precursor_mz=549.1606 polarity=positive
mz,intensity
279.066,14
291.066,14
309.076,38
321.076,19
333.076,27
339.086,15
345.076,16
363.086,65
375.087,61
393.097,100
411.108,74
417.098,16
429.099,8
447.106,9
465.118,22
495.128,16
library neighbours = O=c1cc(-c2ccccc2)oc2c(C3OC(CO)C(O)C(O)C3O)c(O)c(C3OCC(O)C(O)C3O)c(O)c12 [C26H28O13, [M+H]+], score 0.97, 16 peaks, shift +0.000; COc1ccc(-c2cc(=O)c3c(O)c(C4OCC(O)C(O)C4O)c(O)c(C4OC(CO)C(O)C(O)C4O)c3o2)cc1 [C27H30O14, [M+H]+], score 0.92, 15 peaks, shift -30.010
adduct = [M+H]+
neutral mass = 548.1530
candidate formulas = C26H28O13 (+0.6 ppm), C22H32F4O7S2 (+1.4 ppm), C33H22F2N2O4 (-2.6 ppm); 329 CHNOPSFCl formulas within 5 ppm
formula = C26H28O13
precursor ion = C26H29O13+
fragments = 465.118 C25H21O9+; 411.108 C22H19O8+; 393.097 C22H17O7+; 375.087 C22H15O6+; 363.086 C21H15O6+; 333.076 C20H13O5+; 321.076 C19H13O5+; 309.076 C18H13O5+
np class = Shikimates and Phenylpropanoids > Flavonoids > Flavones
smiles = c1c(-c2ccccc2)oc2c(C3OCC(O)C(O)C3O)c(O)c(C3OC(CO)C(O)C(O)C3O)c(O)c2c1=O
name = Chrysin 6-C-glucoside 8-C-arabinoside
main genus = Scutellaria
instrument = Orbitrap ID-X
collision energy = NCE 30
